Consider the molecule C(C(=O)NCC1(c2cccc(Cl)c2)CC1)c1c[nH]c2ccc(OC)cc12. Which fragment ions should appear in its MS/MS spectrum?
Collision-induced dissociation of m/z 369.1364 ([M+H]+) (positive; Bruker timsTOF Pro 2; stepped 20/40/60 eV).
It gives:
- above 30% of base peak: 160.077
- 5-30%: 145.053, 182.074, 117.058, 130.078, 165.047, 129.071, 369.138
CCS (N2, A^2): 186.3
